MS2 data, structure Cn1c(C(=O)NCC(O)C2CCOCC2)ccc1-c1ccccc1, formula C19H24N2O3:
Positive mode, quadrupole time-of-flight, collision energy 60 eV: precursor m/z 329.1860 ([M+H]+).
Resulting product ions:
89.0390/2
95.0498/2 [C6H7O+]
115.0547/100
128.0626/6
129.0699/12
156.0813/3 [C11H10N+]
184.0764/25 [C12H10NO+]
CCS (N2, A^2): 186.2
